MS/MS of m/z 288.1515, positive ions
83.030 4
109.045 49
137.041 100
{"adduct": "[M+H]+", "candidate_formulas": "C16H18FN3O (+2.9 ppm), C9H15F2N9 (+8.3 ppm), C11H21N5O2S (+9.2 ppm); 16 CHNOPSFCl formulas within 10 ppm", "formula": "C16H18FN3O", "fragments": "137.041 C8H6FO+; 109.045 C7H6F+", "smiles": "C1CCN(C(=O)c2cc(F)ccc2C)CC1n1cccn1", "instrument": "Bruker timsTOF Pro 2", "collision_energy": "40 eV", "ccs": "162.3"}
